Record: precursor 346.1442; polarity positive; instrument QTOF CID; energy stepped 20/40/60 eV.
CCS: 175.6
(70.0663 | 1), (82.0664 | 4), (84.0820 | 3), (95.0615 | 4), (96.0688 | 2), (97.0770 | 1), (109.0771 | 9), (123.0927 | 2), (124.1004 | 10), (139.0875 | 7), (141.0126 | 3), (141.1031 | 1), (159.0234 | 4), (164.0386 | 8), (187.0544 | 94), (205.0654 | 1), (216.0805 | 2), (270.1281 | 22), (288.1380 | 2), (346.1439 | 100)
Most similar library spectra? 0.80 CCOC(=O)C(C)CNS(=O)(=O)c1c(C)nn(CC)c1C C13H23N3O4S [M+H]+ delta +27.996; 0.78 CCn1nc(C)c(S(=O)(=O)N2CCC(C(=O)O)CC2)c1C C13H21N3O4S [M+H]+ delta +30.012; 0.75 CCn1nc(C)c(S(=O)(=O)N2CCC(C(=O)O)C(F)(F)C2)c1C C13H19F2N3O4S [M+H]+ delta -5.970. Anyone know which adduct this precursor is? [M+H]+. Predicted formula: C14H23N3O5S. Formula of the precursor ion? C14H24N3O5S+. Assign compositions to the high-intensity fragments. 270.1281 C12H20N3O2S+, 187.0544 C7H11N2O2S+, 124.1004 C7H12N2+. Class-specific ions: 84.0820 = tetrahydropyridinium (piperidine type). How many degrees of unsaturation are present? 5. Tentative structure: CCn1nc(C)c(S(=O)(=O)N2CCC(OCC(=O)O)CC2)c1C.
